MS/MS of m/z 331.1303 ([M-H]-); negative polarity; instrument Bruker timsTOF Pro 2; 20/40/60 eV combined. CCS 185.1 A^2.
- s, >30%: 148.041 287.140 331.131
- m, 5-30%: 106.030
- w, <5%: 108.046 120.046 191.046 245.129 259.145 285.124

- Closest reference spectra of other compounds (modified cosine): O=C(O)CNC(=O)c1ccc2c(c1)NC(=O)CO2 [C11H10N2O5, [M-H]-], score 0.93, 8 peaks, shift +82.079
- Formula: C17H20N2O5
- Canonical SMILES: CC1CCC(NC(=O)c2ccc3c(c2)NC(=O)CO3)(C(=O)O)CC1
